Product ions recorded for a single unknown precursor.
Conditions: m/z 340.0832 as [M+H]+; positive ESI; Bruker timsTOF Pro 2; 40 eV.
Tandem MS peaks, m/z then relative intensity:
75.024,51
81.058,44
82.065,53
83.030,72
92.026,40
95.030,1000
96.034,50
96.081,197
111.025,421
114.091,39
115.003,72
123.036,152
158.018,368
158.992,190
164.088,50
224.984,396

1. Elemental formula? C13H16F3NO4S
2. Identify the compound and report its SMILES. O=S(=O)(c1ccccc1OC(F)(F)F)N1CC(C)C(CO)C1
3. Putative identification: [(3S,4S)-4-methyl-1-[2-(trifluoromethoxy)benzenesulfonyl]pyrrolidin-3-yl]methanol
